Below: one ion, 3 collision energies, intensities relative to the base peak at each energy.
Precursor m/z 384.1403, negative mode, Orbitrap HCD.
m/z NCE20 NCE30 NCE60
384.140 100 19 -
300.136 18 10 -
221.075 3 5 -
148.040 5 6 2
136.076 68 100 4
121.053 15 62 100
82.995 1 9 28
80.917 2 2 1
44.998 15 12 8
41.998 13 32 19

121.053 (C7H7NO-) becomes the base peak at high energy, while 384.140 (C20H22N3O3S-) holds that role at low energy.
Adduct	[M-H]-
Fragments	300.136 C16H18N3O3-; 136.076 C8H10NO-; 121.053 C7H7NO-; 82.995 C4H3S-; 41.998 CNO-
Formula	C20H23N3O3S
Smiles	COc1ccc(C)cc1NC(=O)N1CC2CC(NC(=O)c3cccs3)C1C2
